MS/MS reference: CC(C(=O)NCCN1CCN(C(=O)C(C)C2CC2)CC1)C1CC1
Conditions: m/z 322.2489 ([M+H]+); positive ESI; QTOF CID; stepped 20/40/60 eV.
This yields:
Tall (>30%): 322.250 [C18H32N3O2+] 140.108 [C8H14NO+]
Medium (5-30%): 112.113 [C7H14N+]
Short (<5%): 113.109 [C6H13N2+] 226.192 [C12H24N3O+] 125.084 [C7H11NO+] 98.061 [C5H8NO+] 99.068 [C5H9NO+] 97.065 [C6H9O+] 156.114 [C7H14N3O+] 209.166 [C12H21N2O+]
